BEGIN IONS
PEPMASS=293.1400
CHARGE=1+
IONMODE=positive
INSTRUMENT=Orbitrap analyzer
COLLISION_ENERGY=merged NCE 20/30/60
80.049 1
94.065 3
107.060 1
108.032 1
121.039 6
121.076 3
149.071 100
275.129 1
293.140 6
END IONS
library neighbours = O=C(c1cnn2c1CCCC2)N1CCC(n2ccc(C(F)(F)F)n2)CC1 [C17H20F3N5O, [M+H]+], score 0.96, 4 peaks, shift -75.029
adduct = [M+H]+
neutral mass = 292.1324
formula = C17H16N4O
fragments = 149.071 C8H9N2O+; 121.039 C6H5N2O+
smiles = O=C(Nc1cccc2cccnc12)c1cnn2c1CCCC2
